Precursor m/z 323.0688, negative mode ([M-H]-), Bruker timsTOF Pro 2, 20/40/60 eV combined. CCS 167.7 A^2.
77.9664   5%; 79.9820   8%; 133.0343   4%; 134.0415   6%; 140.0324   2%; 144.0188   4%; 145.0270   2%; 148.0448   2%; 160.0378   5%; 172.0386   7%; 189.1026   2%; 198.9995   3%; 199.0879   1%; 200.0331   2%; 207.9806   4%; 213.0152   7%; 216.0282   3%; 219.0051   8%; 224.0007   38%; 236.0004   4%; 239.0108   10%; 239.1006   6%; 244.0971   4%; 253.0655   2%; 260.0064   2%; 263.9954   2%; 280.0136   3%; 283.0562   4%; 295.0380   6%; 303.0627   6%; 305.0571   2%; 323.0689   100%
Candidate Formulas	C16H17ClO5 (-1.2 ppm), C12H15F3N2O3S (+1.6 ppm), C10H17F5N2S2 (+2.3 ppm); 87 CHNOPSFCl formulas within 10 ppm
Formula	C12H15F3N2O3S
Precursor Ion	C12H14F3N2O3S-
Fragments	239.0108 C7H6F3N2O2S-; 224.0007 C7H5F3NO2S-; 219.0051 C7H5F2N2O2S-; 172.0386 C8H5F3N-; 79.9820 H2NO2S-
Groups	alcohol; aniline nitrogen; sulfonamide; benzene ring; trifluoromethyl
Smiles	NS(=O)(=O)c1ccc(NCC2(O)CCC2)c(C(F)(F)F)c1
Name	4-{[(1-hydroxycyclobutyl)methyl]amino}-3-(trifluoromethyl)benzene-1-sulfonamide
